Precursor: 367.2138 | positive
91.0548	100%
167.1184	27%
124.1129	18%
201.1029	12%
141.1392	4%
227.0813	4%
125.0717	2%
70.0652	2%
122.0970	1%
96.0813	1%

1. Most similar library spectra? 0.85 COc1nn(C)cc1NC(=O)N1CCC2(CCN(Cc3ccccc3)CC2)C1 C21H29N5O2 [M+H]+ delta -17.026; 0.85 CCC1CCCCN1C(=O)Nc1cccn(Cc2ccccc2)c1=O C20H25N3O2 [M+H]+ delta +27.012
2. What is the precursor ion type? [M+H]+
3. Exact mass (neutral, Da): 366.2056
4. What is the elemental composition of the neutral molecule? C21H26N4O2
5. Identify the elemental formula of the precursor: C21H27N4O2+
6. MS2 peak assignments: 227.0813 C13H11N2O2+, 201.1029 C12H13N2O+, 167.1184 C9H15N2O+, 141.1392 C8H17N2+, 124.1129 C8H14N+, 91.0548 C7H7+
7. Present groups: tertiary amine, urea, benzene ring, pyridine, piperidine
8. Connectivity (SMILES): c1(=O)c(NC(=O)NC2CCN(C3CC3)CC2)cccn1Cc1ccccc1
9. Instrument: Bruker timsTOF Pro 2
10. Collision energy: 40 eV
11. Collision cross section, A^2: 191.9
